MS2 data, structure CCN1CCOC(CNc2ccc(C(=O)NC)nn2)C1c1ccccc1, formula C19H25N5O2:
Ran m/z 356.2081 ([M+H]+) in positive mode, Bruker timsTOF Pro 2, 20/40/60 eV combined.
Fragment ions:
(72.0810,10) = C4H10N+, (91.0542,6) = C7H7+, (115.0546,10) = C9H7+,
(165.0777,53) = C7H9N4O+, (192.1386,5) = C12H18NO+, (204.1386,8) = C13H18NO+,
(267.1243,48) = C15H15N4O+, (356.2089,100) = C19H26N5O2+
Ion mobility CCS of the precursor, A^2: 187.8
